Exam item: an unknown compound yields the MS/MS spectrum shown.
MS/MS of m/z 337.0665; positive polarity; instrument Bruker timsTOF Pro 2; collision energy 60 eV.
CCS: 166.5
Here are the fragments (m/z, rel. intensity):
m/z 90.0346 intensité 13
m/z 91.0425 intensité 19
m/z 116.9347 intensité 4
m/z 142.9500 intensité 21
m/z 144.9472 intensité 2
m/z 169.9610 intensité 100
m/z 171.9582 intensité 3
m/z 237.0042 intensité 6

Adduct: [M+H]+
Formula: C14H17BrN4O
Smiles: COC1CC(c2ncc[nH]2)N(Cc2cncc(Br)c2)C1
